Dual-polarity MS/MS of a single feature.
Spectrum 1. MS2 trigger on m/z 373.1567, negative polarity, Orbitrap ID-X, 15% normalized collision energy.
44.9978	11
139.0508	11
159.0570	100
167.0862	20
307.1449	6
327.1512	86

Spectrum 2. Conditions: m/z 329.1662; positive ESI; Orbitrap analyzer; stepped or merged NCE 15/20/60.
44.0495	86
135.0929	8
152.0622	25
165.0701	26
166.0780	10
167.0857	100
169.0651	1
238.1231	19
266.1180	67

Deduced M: 328.1585 from 373.1567 as [M+HCOO]-, 328.1589 from 329.1662 as [M+H]+.
Question: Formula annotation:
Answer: C19H21FN2O2
Question: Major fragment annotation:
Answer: from the [M+H]+ precursor, 266.1180 C17H16NO2+; 238.1231 C16H16NO+; 167.0857 C13H11+; 165.0701 C13H9+; 44.0495 C2H6N+
Question: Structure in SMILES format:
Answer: O=C(NC(C)C(=O)NCCF)C(c1ccccc1)c1ccccc1
